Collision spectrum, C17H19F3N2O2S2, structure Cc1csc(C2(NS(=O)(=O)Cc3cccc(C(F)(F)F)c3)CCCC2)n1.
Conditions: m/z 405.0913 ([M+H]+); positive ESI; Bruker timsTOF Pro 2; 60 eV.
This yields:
67.0549:5 / 73.0112:8 / 91.0546:2 / 94.0657:2 / 100.0219:78
109.0452:4 / 112.0219:25 / 132.0809:6 / 133.0883:3 / 137.0296:14
138.0371:23 / 150.0375:8 / 151.0451:12 / 159.0418:12 / 164.0530:16
166.0685:100
